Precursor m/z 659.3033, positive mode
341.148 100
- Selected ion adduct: [2M+Na]+
- Formula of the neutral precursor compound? C17H22N2O4
- Predicted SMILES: COCCC1COCCN1C(=O)CN1Cc2ccccc2C1=O
- Instrument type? Bruker timsTOF Pro 2
- CE: 60 eV
- CCS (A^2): 240.5
